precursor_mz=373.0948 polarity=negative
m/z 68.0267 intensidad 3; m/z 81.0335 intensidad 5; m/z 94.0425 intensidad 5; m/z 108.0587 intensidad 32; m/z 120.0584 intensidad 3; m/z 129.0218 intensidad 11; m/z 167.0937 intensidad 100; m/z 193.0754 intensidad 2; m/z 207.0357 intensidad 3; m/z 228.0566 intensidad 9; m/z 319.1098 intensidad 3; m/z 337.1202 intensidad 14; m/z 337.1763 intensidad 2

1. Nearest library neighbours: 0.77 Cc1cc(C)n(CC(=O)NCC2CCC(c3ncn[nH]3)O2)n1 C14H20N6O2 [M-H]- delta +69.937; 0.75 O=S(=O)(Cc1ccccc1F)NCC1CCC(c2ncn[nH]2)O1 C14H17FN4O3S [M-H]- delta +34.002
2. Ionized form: [M+Cl]-
3. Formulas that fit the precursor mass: C14H19ClN6O2 (-1.2 ppm), C10H17F3N8S (+1.5 ppm), C18H21F2O2P (+2.0 ppm), C14H24ClFN2O2S (+6.8 ppm), C10H14F4N8O (+8.1 ppm); 69 CHNOPSFCl formulas within 10 ppm
4. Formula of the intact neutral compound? C14H19ClN6O2
5. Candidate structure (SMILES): Cc1nn(CC(=O)NCC2CCC(c3ncn[nH]3)O2)c(C)c1Cl
6. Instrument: Bruker timsTOF Pro 2
7. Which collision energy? 40 eV
8. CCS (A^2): 187.6
